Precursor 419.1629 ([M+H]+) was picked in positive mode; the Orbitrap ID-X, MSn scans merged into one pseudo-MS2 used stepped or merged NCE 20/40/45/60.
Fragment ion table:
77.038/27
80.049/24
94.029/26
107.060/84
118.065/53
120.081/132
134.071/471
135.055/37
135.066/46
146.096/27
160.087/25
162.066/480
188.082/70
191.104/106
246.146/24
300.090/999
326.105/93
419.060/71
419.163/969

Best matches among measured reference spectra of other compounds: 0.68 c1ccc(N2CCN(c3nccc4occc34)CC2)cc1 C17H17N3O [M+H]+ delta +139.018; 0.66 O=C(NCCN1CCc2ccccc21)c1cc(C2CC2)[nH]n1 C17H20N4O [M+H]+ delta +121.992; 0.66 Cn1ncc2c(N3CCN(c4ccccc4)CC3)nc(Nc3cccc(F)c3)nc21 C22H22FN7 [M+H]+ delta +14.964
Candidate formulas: C16H24ClF5N4O (-0.6 ppm), C24H23ClN4O (-1.0 ppm), C21H24ClFN4O2 (-3.7 ppm), C16H30Cl2F2N4S (+4.8 ppm); 88 CHNOPSFCl formulas within 5 ppm
Based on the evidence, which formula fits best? C24H23ClN4O
Fragment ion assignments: 326.105 C18H17ClN3O+, 300.090 C16H15ClN3O+, 162.066 C8H8N3O+, 134.071 C7H8N3+, 120.081 C8H10N+
Unsaturation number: 15
Putative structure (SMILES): c1cccc(N2CCN(c3ncc4c(n3)CC(c3cccc(Cl)c3)CC4=O)CC2)c1
